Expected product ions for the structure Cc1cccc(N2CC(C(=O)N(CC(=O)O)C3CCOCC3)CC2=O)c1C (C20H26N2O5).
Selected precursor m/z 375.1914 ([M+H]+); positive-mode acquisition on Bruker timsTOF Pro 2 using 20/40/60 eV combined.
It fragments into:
79.0548 (2), 105.0704 (10), 134.0971 (100), 160.0978 (2), 188.1074 (5), 234.1131 (2), 242.1032 (17), 291.1347 (3), 375.1923 (46)
